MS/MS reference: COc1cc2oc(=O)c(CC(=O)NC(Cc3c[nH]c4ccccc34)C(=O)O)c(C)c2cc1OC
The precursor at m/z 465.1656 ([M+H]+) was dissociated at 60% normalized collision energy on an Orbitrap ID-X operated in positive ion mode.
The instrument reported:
tall, >30%: 233.0810 [C13H13O4+]. medium, 5-30%: 205.0861 [C12H13O3+] 161.0598 [C10H9O2+].
